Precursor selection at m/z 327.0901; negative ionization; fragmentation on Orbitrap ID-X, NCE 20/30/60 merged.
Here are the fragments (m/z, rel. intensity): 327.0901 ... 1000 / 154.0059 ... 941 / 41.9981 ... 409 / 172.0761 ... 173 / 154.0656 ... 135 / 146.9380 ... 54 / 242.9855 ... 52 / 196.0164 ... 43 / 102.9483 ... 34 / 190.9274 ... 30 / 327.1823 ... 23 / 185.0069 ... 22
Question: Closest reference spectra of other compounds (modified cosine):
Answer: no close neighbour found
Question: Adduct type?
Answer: [M-H]-
Question: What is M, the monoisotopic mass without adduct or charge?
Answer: 328.0979
Question: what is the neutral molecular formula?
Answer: C18H17ClN2O2
Question: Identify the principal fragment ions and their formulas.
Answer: 196.0164 C9H7ClNO2-, 172.0761 C11H10NO-, 154.0656 C11H8N-, 154.0059 C7H5ClNO-, 41.9981 CNO-
Question: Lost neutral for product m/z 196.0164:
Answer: C9H9N
Question: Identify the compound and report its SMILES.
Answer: O=C(NC(CO)Cc1c[nH]c2ccccc12)c1ccc(Cl)cc1
